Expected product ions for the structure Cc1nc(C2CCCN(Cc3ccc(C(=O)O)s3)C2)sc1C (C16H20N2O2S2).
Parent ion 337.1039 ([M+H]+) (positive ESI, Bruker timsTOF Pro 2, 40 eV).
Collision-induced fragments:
97.0112	11	C5H5S+
113.0059	16	C5H5OS+
140.0533	9	C7H10NS+
141.0010	100	C6H5O2S+
168.0846	6	C9H14NS+
195.0959	3	C10H15N2S+
197.1113	7	C10H17N2S+
CCS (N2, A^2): 177.2
